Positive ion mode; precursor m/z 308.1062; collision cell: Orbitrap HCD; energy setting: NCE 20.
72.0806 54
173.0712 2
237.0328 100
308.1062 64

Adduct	[M+H]+
Neutral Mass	307.0991
Formula	C14H17N3O3S
Fragments	237.0328 C10H9N2O3S+, 72.0806 C4H10N+
Groups	sulfonamide, pyridine, pyrrolidine, furan
Smiles	O=S(=O)(NCc1ccc(-c2ccco2)nc1)N1CCCC1
